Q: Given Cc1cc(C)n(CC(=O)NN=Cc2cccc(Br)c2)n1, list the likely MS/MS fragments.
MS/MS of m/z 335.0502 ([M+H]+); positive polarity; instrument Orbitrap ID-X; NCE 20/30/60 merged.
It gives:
strong (>30%): 97.0756 109.0755 335.0502
medium (5-30%): 68.0491 82.0647 124.0864 152.0813 238.9811
